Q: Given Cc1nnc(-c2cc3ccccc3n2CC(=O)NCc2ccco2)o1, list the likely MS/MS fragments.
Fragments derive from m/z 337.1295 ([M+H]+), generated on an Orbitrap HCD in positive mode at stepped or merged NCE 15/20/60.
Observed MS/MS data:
strong (>30%): 81.0333 212.0819 240.0766
medium (5-30%): 53.0385 144.0442 269.1034 292.1083 337.1294
